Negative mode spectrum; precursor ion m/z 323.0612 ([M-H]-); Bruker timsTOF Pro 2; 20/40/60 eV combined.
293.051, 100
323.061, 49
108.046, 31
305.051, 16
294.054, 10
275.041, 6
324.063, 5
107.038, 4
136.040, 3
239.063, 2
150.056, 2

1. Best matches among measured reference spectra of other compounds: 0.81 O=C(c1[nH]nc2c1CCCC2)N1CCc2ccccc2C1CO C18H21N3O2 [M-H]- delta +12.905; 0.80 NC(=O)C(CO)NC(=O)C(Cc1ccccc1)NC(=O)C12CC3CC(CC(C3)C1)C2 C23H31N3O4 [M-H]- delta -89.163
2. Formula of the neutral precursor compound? C15H14ClFN2O3
3. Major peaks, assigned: 305.051 C15H11ClFN2O2-, 293.051 C14H11ClFN2O2-, 275.041 C14H9ClFN2O-, 108.046 C6H6NO-
4. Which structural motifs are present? amide, alcohol, benzene ring, pyridine, aryl fluoride, aryl chloride
5. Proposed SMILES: Cc1cc(=O)c(C(=O)NC(CO)c2ccc(Cl)c(F)c2)c[nH]1
